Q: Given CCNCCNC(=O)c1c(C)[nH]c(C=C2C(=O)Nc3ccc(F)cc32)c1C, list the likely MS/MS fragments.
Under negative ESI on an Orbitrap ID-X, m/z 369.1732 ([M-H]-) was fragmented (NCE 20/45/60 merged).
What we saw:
30-100% at m/z 255.0930, 369.1715.
5-30% at m/z 41.9981.
0-5% at m/z 94.0658, 149.0278, 212.0752, 227.0983, 240.0703, 296.0831.
